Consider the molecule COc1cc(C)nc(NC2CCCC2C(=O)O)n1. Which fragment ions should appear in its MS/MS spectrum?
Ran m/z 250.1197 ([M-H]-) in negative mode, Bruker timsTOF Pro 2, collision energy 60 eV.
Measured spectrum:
**ABUNDANT (>30%)** 106.041 [C5H4N3-]
**LESS ABUNDANT (5-30%)** 123.043, 138.068 [C6H8N3O-], 148.053 [C7H6N3O-]
**LOW ABUNDANCE (<5%)** 81.045 [C4H5N2-]
